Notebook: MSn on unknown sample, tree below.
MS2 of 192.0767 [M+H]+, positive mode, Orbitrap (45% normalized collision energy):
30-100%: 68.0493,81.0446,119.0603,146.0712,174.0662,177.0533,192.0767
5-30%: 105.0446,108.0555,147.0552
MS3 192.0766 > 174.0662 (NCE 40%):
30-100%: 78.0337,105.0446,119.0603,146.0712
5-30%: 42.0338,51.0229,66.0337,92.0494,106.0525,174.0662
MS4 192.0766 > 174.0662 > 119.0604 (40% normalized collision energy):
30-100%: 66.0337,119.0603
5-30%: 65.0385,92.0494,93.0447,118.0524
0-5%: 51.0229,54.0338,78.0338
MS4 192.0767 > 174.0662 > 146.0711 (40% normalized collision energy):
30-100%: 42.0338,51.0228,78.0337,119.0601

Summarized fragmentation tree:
C9H10N3O2+ -(H2O)-> C9H8N3O+ -(C2HNO)-> C7H7N2+
C9H10N3O2+ -(H2O)-> C9H8N3O+ -(CO)-> C8H8N3+
FORMULA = C9H9N3O2
SMILES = Cc1cc2ncc(C(=O)O)c(C)n2n1
